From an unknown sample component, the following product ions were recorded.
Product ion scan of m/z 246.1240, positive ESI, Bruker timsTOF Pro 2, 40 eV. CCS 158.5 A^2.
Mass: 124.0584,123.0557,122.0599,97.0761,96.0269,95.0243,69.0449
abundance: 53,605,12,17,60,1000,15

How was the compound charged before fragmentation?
[M+H]+
Suggest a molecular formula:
C13H15N3O2
Record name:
1-ethyl-N-(3-hydroxy-4-methylphenyl)-1H-pyrazole-4-carboxamide
SMILES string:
CCn1cc(C(=O)Nc2ccc(C)c(O)c2)cn1
